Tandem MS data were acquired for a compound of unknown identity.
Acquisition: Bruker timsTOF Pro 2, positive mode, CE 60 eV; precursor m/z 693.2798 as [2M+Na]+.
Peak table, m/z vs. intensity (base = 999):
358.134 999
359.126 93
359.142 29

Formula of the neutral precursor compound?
C17H19F2N3O2
Propose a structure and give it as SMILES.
Cc1nnc(CC2CCC(NC(=O)Cc3cccc(F)c3F)C2)o1
